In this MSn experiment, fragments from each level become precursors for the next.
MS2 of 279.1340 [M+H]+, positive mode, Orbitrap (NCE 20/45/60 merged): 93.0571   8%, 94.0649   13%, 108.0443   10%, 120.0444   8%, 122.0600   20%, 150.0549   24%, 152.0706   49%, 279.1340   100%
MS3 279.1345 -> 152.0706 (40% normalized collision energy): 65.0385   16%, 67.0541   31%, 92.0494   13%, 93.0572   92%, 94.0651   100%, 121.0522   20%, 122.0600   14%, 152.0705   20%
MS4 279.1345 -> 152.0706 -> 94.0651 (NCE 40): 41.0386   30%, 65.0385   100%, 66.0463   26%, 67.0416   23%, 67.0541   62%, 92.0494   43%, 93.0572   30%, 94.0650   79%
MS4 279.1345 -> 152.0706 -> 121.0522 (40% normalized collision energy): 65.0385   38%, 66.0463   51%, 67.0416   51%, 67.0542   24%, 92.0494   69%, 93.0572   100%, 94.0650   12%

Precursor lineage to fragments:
C14H19N2O4+ -(C6H9NO2)-> C8H10NO2+ -(C2H2O2)-> C6H8N+
C14H19N2O4+ -(C6H9NO2)-> C8H10NO2+ -(CH3O)-> C7H7NO+
Formula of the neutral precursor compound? C14H18N2O4
SMILES: COCc1cncc(C(=O)N2CCCC(C(=O)O)C2)c1
